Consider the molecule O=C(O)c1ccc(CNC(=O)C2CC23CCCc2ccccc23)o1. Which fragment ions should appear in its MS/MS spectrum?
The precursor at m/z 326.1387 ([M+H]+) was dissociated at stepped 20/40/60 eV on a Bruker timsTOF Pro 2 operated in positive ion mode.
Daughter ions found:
# S 30-100%
79.018; 125.023; 157.065; 185.096; 308.128
# M 5-30%
97.029; 109.029; 129.070; 141.070; 167.086; 183.080; 326.138
Collision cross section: 173.8
